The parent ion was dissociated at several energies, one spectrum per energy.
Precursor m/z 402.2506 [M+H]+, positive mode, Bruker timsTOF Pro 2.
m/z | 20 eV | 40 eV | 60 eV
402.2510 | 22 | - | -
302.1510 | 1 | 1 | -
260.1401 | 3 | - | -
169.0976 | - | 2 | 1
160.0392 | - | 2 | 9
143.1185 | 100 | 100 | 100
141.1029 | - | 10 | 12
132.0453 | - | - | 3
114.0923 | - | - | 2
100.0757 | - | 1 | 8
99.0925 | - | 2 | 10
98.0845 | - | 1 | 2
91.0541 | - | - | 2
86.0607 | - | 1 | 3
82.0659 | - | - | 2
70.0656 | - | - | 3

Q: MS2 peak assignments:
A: 143.1185 C7H15N2O+, 141.1029 C7H13N2O+, 99.0925 C5H11N2+
Q: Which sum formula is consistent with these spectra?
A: C21H31N5O3
Q: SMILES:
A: CN1CCN(C(=O)c2ccc(CNC(=O)N3CCN4CCOCC4C3)cc2)CC1
